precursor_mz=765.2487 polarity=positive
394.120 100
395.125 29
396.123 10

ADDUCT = [2M+Na]+
FORMULA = C19H21N3O3S
INSTRUMENT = Bruker timsTOF Pro 2
COLLISION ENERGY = 20/40/60 eV combined
CCS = 254.4
